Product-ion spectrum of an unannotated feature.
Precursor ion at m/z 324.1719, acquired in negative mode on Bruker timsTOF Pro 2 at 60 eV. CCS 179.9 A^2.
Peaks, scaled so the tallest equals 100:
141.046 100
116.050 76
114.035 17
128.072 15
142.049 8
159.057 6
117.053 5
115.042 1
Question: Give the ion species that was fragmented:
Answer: [M-H]-
Question: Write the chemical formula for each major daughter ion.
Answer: 159.057 C9H7N2O-; 141.046 C9H5N2-; 116.050 C8H6N-; 114.035 C8H4N-
Question: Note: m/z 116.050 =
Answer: C8H6N-
Question: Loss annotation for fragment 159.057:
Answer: C10H15NO
Question: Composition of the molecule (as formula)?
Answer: C19H23N3O2
Question: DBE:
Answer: 10
Question: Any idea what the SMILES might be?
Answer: O=C(NC1(C(=O)NCC2CC2)CCCC1)c1cccc2cc[nH]c12
